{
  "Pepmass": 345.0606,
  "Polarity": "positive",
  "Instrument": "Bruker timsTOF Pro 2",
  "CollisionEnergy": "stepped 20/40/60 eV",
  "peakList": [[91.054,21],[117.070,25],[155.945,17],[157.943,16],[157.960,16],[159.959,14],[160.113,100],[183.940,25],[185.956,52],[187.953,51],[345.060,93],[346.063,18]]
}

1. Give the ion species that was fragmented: [M+H]+
2. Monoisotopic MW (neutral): 344.0524
3. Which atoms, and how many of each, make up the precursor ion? C17H18BrN2O+
4. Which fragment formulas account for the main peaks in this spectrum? 185.956 C6H5BrNO+, 183.940 C6H3BrNO+, 160.113 C11H14N+, 117.070 C9H9+, 91.054 C7H7+
5. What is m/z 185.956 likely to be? C6H5BrNO+
6. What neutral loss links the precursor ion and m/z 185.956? C11H13N
7. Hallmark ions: 91.054 = benzyl/tropylium
8. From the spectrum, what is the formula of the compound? C17H17BrN2O
9. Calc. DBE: 10
10. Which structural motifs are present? amide; benzene ring; pyridine; pyrrolidine; aryl bromide
11. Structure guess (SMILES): O=C(c1cncc(Br)c1)N1CCCC1Cc1ccccc1
